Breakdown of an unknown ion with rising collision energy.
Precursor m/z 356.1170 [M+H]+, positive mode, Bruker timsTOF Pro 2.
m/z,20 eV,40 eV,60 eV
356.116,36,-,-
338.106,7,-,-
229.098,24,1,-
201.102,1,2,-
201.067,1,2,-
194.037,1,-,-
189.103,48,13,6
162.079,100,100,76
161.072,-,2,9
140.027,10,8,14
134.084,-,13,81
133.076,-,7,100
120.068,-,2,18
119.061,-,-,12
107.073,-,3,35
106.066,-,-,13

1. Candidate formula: C19H18ClN3O2
2. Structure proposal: O=C1CCc2cc(NC3CCN(c4cccc(Cl)c4)C3=O)ccc2N1
